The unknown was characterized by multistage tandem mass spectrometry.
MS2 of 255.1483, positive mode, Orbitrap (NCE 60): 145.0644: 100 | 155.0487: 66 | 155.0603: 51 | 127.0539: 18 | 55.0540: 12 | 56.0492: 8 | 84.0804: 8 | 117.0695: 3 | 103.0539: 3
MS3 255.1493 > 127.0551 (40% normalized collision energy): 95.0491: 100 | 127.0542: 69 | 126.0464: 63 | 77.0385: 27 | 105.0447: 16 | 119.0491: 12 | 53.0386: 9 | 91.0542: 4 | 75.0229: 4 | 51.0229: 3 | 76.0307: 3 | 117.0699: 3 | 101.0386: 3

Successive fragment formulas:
C16H19N2O+ -(C6H12N2O)-> C10H7+
Q: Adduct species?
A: [M+H]+
Q: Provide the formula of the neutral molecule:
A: C16H18N2O
Q: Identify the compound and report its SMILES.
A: O=C(NC1CCNCC1)c1ccc2ccccc2c1
